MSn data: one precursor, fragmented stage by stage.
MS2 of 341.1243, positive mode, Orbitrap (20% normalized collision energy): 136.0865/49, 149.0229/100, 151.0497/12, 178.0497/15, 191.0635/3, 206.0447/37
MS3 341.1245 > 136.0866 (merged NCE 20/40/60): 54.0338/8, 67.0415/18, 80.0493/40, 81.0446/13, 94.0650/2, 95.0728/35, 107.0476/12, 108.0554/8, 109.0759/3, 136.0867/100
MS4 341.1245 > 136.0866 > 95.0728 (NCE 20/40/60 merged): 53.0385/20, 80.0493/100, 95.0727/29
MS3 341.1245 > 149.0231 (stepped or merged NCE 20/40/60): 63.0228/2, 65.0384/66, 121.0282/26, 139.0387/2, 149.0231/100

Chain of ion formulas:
C17H17N4O4+ -(C10H7NO4)-> C7H10N3+ -(CHN2)-> C6H9N+
C17H17N4O4+ -(C9H12N4O)-> C8H5O3+
What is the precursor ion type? [M+H]+. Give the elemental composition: C17H16N4O4. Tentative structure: CCn1cccc1-c1noc(CNC(=O)c2ccc3c(c2)OCO3)n1.
